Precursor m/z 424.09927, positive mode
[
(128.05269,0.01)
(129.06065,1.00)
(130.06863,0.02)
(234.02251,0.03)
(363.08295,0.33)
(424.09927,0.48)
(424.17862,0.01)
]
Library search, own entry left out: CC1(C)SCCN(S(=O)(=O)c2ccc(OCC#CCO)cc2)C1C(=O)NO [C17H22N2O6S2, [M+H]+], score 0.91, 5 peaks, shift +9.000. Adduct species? [M+H]+. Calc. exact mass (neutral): 423.0923. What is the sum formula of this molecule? C18H21N3O5S2. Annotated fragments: 363.08295 C17H19N2O3S2+; 234.02251 C11H8NO3S+; 129.06065 C6H11NS+. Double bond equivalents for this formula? 10. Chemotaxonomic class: Organooxygen compounds / Ethers. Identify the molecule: Prinomastat. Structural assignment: S(=O)(=O)(c1ccc(Oc2ccncc2)cc1)N1CCSC(C)(C)C1C(=O)NO. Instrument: Orbitrap ID-X. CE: 20% (normalized).
